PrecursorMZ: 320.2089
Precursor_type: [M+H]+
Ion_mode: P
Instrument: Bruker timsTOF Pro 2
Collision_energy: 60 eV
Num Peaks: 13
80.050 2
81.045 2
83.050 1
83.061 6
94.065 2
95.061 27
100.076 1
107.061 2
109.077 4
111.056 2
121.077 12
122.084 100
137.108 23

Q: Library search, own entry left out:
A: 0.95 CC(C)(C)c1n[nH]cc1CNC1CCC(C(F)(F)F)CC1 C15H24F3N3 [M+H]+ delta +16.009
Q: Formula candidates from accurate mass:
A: C16H25N5O2 (+2.5 ppm), C15H30ClN3O2 (-3.2 ppm), C11H25F4N5O (+6.6 ppm), C13H26F5N3 (-9.6 ppm); 11 CHNOPSFCl formulas within 10 ppm
Q: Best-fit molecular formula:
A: C16H25N5O2
Q: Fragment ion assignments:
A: 137.108 C8H13N2+, 122.084 C7H10N2+, 121.077 C7H9N2+, 109.077 C6H9N2+, 95.061 C5H7N2+, 83.061 C4H7N2+
Q: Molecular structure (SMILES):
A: Cc1noc(C2CCC(CNCc3c[nH]nc3C(C)(C)C)O2)n1
